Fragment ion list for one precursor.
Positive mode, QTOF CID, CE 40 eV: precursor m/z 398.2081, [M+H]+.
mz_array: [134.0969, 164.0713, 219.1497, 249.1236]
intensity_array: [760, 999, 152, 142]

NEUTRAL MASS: 397.2002
PRECURSOR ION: C22H28N3O4+
FRAGMENTS: 249.1236 C13H17N2O3+, 219.1497 C13H19N2O+, 164.0713 C9H10NO2+, 134.0969 C9H12N+
FORMULA: C22H27N3O4
RDBE: 11
GROUPS: amide, tertiary amine, benzene ring
NAME: 2-({[(2,3-dihydro-1,4-benzodioxin-6-yl)carbamoyl]methyl}(ethyl)amino)-N-(4-ethylphenyl)acetamide
SMILES: CCc1ccc(NC(=O)CN(CC)CC(=O)Nc2ccc3c(c2)OCCO3)cc1
